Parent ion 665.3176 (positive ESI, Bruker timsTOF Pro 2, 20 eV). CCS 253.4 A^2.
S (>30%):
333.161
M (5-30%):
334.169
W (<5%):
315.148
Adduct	[2M+H]+
Formula	C18H21FN2O3
Fragments	333.161 C18H22FN2O3+
